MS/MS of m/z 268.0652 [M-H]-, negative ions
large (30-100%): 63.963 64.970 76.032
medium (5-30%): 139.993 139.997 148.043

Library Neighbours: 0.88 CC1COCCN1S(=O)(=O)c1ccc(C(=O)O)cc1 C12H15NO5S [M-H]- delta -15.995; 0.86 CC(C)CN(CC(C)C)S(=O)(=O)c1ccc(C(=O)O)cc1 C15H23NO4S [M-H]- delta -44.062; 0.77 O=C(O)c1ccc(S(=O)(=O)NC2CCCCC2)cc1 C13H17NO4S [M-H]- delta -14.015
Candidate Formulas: C12H15NO4S (+1.1 ppm), C7H16ClN5O2S (+4.3 ppm), C10H12FN5OS (-8.1 ppm); 23 CHNOPSFCl formulas within 10 ppm
Formula: C12H15NO4S
Fragments: 148.043 C5H10NO2S-; 139.993 C6H4O2S-; 76.032 C6H4-; 64.970 HO2S-; 63.963 O2S-
Smiles: O=C(O)c1ccc(S(=O)(=O)N2CCCCC2)cc1
Instrument: Bruker timsTOF Pro 2
Collision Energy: 60 eV
Ccs: 166.1
